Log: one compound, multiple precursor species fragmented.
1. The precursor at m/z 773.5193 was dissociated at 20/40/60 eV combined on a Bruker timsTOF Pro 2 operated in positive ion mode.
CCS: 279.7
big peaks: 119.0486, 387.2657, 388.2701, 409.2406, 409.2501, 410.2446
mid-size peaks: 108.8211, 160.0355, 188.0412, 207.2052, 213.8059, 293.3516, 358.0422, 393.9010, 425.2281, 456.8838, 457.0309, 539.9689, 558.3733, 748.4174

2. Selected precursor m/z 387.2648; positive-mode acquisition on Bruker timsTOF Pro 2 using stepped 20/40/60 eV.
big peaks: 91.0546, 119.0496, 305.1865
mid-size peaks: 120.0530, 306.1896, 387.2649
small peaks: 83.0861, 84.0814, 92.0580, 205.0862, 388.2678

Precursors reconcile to 386.2560 from 773.5193 as [2M+H]+, 386.2575 from 387.2648 as [M+H]+.
formula	C23H34N2O3
fragments	from the [M+H]+ precursor, 305.1865 C17H25N2O3+; 119.0496 C8H7O+; 91.0546 C7H7+
smiles	CCC(OC1CCCCC1)C(=O)NC1CCN(C(=O)c2ccc(C)cc2)CC1
